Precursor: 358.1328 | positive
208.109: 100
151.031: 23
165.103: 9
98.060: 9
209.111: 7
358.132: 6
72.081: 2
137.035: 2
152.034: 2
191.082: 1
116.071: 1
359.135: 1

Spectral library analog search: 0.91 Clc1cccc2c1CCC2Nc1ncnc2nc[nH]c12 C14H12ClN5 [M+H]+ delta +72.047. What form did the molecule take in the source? [M+H]+. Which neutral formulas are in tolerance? C19H20ClN3O2 (+3.1 ppm), C14H26ClFNO4P (-4.7 ppm), C17H16FN5O3 (+5.1 ppm), C13H27NO6S2 (-6.9 ppm), C16H20FNO7 (+8.8 ppm); 73 CHNOPSFCl formulas within 10 ppm. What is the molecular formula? C19H20ClN3O2. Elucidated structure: O=C(NC1CCc2c(Cl)cccc21)c1c[nH]c(C(=O)N2CCCC2)c1. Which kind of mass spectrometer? Bruker timsTOF Pro 2. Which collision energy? 20 eV. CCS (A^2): 194.3.
